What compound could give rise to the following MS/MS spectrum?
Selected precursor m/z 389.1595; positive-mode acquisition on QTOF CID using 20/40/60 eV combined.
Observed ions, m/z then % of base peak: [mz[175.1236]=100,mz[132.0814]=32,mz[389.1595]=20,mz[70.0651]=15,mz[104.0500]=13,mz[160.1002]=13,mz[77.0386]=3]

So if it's [M+H]+, the molecule itself is 389.1595 - 1.0073 = 388.1522 Da.
Of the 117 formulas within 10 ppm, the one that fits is C20H19F3N4O (+2.9 ppm, RDBE 12).
Product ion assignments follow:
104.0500 C7H6N+, loss of C13H14F3N3O
77.0386 C6H5+, loss of C14H15F3N4O; phenyl
70.0651 C4H8N+, loss of C16H12F3N3O
Cleaved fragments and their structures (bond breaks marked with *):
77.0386 *c1ccccc1
Conclusion: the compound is FC(F)(F)c1cccc(-c2noc(CN3CCN(c4ccccc4)CC3)n2)c1, formula C20H19F3N4O.
